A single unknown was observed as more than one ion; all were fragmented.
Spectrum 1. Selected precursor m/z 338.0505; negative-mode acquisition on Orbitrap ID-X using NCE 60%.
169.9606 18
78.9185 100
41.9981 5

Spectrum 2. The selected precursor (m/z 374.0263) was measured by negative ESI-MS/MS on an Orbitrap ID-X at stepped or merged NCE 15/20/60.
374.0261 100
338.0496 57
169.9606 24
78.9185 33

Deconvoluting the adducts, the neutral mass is 339.0578 from 338.0505 as [M-H]-, 339.0569 from 374.0263 as [M+Cl]-.
FORMULA	C14H18BrN3O2
FRAGMENTS	from the [M-H]- precursor, 169.9606 C6H5BrN-, 78.9185 Br-, 41.9981 CNO-
SMILES	C1CC(C(N)=O)CCN1CC(=O)Nc1ccc(Br)cc1
